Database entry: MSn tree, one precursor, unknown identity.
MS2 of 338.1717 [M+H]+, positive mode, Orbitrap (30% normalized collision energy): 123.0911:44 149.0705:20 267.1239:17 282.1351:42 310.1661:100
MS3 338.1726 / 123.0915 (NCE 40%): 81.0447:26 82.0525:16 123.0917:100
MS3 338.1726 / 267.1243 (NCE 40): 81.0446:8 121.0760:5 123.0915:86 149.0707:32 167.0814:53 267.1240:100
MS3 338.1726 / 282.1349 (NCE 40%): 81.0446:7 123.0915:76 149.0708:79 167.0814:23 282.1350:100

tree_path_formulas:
C17H20N7O+, minus C10H9N5O gives C7H11N2+
C17H20N7O+, minus C2H4N2 gives C15H16N5O+
FORMULA	C17H19N7O
SMILES	CCn1nnnc1-c1cccc(NC(=O)c2cnc3n2CCCC3)c1
